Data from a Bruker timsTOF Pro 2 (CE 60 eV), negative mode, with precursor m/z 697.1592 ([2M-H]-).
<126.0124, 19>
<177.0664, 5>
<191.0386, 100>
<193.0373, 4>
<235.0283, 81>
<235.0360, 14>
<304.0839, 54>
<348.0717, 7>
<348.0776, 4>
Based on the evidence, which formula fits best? C16H16ClN3O4. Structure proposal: Cc1c(C(=O)N2CCOCC2C(=O)O)cnn1-c1cccc(Cl)c1.
